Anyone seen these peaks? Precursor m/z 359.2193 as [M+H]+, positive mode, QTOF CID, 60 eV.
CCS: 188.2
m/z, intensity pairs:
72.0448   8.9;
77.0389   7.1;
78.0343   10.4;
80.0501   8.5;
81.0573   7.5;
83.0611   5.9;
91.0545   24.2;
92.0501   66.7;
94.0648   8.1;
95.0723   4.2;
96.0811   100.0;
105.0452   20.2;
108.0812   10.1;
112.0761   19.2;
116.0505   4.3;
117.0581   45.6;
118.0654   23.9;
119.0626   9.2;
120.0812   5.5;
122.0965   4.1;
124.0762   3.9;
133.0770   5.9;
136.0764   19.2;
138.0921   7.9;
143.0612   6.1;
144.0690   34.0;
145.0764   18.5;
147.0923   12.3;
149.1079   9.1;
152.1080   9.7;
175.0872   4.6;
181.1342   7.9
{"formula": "C18H26N6O2", "smiles": "CN(C)C(=O)CC1(O)CCCN(Cc2cn(Cc3cccnc3)nn2)C1"}
